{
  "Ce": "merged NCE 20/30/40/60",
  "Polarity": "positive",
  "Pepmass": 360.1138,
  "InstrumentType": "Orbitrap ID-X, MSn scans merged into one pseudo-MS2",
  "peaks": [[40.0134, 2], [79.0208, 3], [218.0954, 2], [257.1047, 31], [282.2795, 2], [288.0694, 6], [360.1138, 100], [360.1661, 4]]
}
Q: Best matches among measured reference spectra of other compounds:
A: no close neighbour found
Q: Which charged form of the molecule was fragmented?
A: [M+Na]+
Q: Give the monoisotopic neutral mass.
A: 337.1249
Q: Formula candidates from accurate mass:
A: C11H20F5N3OS (-0.4 ppm), C19H19N3OS (-0.9 ppm), C11H18ClF2N7O (+4.9 ppm); 28 CHNOPSFCl formulas within 5 ppm
Q: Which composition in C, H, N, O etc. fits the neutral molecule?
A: C19H19N3OS
Q: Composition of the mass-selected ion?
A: C19H19N3NaOS+
Q: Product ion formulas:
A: 288.0694 C16H13N2NaS+, 257.1047 C16H14N2Na+
Q: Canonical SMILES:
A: n1cc(-c2ccccc2)n(-c2ccccc2C)c1SCC(=O)NC
